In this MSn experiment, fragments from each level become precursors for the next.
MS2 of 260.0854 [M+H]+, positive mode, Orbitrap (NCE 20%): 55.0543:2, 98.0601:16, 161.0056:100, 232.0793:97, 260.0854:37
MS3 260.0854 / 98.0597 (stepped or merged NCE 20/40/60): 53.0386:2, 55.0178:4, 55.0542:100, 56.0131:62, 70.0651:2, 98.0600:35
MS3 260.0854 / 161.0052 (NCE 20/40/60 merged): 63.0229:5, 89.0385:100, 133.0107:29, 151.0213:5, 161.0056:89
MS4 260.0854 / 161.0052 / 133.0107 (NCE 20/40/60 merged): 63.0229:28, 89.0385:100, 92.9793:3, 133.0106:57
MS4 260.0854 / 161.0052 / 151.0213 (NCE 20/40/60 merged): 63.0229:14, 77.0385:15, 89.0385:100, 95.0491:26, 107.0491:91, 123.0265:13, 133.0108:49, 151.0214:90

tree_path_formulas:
C13H14N3OS+, minus C8H6N2S gives C5H8NO+
Empirical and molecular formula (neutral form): C13H13N3OS. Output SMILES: s1cc(-c2ccc(C(=O)N3CCCC3)cc2)nn1.
